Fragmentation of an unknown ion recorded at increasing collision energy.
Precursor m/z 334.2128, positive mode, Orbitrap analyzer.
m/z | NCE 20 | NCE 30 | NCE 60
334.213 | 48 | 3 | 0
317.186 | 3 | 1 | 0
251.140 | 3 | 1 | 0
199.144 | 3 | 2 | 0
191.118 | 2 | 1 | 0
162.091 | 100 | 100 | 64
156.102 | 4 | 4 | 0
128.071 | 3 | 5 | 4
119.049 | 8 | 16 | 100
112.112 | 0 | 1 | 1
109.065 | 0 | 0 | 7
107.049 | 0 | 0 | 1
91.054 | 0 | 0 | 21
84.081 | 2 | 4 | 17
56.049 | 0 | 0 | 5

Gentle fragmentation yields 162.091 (C10H12NO+) as the main ion, while stronger fragmentation makes 119.049 (C8H7O+) the main ion.
ADDUCT: [M+H]+
FRAGMENTS: 162.091 C10H12NO+, 119.049 C8H7O+, 91.054 C7H7+, 84.081 C5H10N+
FORMULA: C18H27N3O3
SMILES: C1CC(NCCNC(=O)c2ccccc2C)CCN1C(=O)OCC
